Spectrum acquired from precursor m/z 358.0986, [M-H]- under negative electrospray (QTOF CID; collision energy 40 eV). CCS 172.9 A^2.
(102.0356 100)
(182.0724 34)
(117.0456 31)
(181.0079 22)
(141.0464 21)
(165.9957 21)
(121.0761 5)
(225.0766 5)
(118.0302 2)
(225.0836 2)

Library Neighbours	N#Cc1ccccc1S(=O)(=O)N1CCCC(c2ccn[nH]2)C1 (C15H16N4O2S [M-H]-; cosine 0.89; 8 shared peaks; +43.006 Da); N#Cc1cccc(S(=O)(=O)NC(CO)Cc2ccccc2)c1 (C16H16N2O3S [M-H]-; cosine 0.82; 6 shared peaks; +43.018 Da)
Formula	C16H17N5O3S
Rdbe	11
Smiles	N#Cc1ccccc1S(=O)(=O)N1CCCC(c2cc(C(N)=O)[nH]n2)C1
